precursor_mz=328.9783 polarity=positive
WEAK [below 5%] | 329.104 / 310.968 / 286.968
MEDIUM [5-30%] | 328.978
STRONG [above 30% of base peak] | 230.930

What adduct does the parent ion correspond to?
[M+H]+
What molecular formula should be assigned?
C11H9IN2O2
What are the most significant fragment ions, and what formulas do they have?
310.968 C11H8IN2O+; 230.930 C7H4IO+
SMILES:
Cc1cc(NC(=O)c2ccccc2I)no1
Which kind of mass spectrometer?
Orbitrap ID-X
CE:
NCE 20
